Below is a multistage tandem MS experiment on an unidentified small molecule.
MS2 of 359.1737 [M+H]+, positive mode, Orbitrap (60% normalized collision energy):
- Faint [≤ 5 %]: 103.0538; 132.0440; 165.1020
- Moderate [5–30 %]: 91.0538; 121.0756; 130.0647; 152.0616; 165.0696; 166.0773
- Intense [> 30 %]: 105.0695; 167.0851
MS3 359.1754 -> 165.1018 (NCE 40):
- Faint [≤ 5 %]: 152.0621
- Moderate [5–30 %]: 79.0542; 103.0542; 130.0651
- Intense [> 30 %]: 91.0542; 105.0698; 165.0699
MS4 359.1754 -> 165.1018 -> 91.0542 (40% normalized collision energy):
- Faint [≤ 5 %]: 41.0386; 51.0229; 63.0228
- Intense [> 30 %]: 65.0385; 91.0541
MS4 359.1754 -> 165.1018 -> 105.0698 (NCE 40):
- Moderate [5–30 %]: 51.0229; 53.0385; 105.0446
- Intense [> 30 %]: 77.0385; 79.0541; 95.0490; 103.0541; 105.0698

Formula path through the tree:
C23H23N2O2+ -(C14H10O)-> C9H13N2O+ -(C2H6N2O)-> C7H7+
C23H23N2O2+ -(C14H10O)-> C9H13N2O+ -(CH4N2O)-> C8H9+
FORMULA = C23H22N2O2
SMILES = O=C(CCc1ccccc1)NNC(=O)C(c1ccccc1)c1ccccc1
NAME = N'-(2,2-diphenylacetyl)-3-phenylpropanehydrazide
